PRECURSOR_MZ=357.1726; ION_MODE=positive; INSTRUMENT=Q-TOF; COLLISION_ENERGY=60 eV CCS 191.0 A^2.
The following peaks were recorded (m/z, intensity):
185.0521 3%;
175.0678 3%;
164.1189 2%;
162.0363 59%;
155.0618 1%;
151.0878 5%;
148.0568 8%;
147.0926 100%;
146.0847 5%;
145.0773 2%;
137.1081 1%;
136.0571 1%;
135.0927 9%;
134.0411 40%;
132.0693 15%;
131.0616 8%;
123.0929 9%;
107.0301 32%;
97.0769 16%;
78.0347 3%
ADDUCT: [M+H]+
FORMULA: C19H21FN4O2
SMILES: COC1CC(c2nc(C)c(C)[nH]2)N(C(=O)c2cc3c(F)cccc3[nH]2)C1
